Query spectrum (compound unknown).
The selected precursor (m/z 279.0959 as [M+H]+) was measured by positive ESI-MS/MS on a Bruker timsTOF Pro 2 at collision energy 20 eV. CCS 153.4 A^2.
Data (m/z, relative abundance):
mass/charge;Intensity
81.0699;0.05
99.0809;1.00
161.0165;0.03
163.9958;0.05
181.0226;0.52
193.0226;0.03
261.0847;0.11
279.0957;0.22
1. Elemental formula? C11H13F3N2O3
2. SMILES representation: CC1(CNC(=O)c2ncoc2C(F)(F)F)CCCO1
3. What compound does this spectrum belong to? N-[(2-methyloxolan-2-yl)methyl]-5-(trifluoromethyl)-1,3-oxazole-4-carboxamide
